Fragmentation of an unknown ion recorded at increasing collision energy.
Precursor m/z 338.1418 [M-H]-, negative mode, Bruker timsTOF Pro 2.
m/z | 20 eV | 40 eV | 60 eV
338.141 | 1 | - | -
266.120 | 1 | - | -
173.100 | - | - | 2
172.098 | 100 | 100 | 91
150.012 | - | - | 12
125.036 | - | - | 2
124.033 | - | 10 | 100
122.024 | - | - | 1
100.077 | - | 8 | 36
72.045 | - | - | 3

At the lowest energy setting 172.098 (C8H14NO3-) is the base peak; at the highest, 124.033 (C7H5FO-) is.
Write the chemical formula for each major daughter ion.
172.098 C8H14NO3-; 124.033 C7H5FO-; 100.077 C5H10NO-
Which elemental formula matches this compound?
C17H22FNO5
SMILES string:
C1COCCC1N(CCC(=O)O)C(=O)Cc1ccc(OC)c(F)c1
